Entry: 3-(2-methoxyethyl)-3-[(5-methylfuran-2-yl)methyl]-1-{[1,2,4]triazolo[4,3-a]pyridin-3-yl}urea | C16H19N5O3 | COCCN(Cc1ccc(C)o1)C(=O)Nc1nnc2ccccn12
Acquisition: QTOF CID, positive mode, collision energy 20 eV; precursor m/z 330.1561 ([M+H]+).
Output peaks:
intense, >30%	161.046, 330.157, 95.049
moderate, 5-30%	236.115, 170.118, 76.076
CCS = 178.2
